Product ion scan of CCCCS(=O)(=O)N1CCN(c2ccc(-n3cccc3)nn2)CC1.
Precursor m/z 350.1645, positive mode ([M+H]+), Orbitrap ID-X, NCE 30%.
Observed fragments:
350.164|100[C16H24N5O2S+] 161.082|40[C8H9N4+] 160.074|5[C8H8N4+] 230.140|4[C12H16N5+]
